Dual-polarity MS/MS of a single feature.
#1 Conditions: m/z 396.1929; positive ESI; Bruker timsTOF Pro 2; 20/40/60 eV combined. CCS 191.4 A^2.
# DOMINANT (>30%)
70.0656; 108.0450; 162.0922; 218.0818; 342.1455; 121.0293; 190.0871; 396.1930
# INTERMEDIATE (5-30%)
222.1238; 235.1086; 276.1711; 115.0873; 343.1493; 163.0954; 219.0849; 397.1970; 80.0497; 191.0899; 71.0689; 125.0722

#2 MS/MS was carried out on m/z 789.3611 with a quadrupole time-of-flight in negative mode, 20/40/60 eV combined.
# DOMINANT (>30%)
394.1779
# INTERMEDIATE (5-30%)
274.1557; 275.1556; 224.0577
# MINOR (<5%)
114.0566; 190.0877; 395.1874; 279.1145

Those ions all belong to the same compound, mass 395.1856 from 396.1929 as [M+H]+; 395.1842 from 789.3611 as [2M-H]-.
{"formula": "C22H25N3O4", "fragments": "from the [2M-H]- precursor, 394.1779 C22H24N3O4-; 274.1557 C15H20N3O2-; 190.0877 C11H12NO2-", "smiles": "O=C(NCc1ccc(OCC2CC2)nc1)C1CCCN1C(=O)c1ccccc1O"}
